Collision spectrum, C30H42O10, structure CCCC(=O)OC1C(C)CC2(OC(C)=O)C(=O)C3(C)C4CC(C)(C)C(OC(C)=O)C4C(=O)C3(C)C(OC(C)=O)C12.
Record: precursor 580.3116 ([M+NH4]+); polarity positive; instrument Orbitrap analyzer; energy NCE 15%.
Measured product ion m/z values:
[
(191.107 11) C12H15O2+
(277.159 23)
(295.170 43)
(313.181 18)
(327.196 11)
(355.191 47) C22H27O4+
(373.202 100) C22H29O5+
(383.223 8) C24H31O4+
(415.213 8) C24H31O6+
(443.243 40) C26H35O6+
(503.264 32) C28H39O8+
(563.286 27) C30H43O10+
]
